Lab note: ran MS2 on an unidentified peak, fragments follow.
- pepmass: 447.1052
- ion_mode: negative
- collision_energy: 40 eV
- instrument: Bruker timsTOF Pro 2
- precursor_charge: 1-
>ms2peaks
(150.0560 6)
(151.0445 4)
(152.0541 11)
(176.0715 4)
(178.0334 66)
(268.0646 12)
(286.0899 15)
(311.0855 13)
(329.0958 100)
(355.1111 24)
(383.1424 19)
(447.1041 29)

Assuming [M-H]-, what neutral mass results? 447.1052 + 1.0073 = 448.1125 Da.
322 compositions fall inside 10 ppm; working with C21H24N2O5S2 (-0.4 ppm; RDBE 11).
Which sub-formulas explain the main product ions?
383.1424 C21H23N2O3S-, loss of sulfur dioxide (O2S)
355.1111 C19H19N2O3S-, loss of C2H4O2S
329.0958 C17H17N2O3S-, loss of C4H6O2S
311.0855 C17H15N2O2S-, loss of C4H8O3S
286.0899 C16H16NO2S-, loss of C5H7NO3S
178.0334 C9H8NOS-, loss of C12H15NO4S
152.0541 C8H10NS-, loss of C13H13NO5S
Fragmentation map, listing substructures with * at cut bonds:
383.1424 *CCC(C*)NC(=O)c1c(NC(=O)c2ccccc2OC)sc2c1CCCC2
329.0958 *NC(=O)c1c(NC(=O)c2ccccc2OC)sc2c1CCCC2
286.0899 *c1c(NC(=O)c2ccccc2OC)sc2c1CCCC2
152.0541 *Nc1sc2c(c1*)CCCC2
Formula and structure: C21H24N2O5S2; COc1ccccc1C(=O)Nc1sc2c(c1C(=O)NC1CCS(=O)(=O)C1)CCCC2
